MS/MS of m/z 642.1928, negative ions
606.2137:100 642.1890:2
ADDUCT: [M+Cl]-
FORMULA: C32H32F3N5O2S
FRAGMENTS: 606.2137 C32H31F3N5O2S-
CLASS: Benzenoids > Benzene and substituted derivatives > Anilides
GROUPS: amide; tertiary amine; benzene ring; pyridine; piperazine; thiophene; trifluoromethyl
SMILES: CCN1CCN(Cc2ccc(NC(=O)c3ccc(C)c(NC(=O)c4cncc(-c5cccs5)c4)c3)cc2C(F)(F)F)CC1
NAME: ALW-II-41-27
INSTRUMENT: Orbitrap ID-X
COLLISION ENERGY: NCE 15%
